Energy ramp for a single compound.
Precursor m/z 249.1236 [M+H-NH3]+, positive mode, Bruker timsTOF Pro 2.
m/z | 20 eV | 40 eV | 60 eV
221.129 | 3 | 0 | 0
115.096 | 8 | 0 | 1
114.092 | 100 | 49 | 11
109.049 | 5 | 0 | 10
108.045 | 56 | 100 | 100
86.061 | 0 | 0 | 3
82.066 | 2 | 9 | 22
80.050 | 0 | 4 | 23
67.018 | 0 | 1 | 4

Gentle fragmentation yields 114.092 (C6H12NO+) as the main ion, while stronger fragmentation makes 108.045 (C6H6NO+) the main ion.
fragments	114.092 C6H12NO+, 108.045 C6H6NO+, 82.066 C5H8N+, 80.050 C5H6N+
formula	C13H19N3O3
smiles	COCC1(C(N)=O)CCCN1C(=O)c1cc[nH]c1C
name	2-(methoxymethyl)-1-(2-methyl-1H-pyrrole-3-carbonyl)pyrrolidine-2-carboxamide
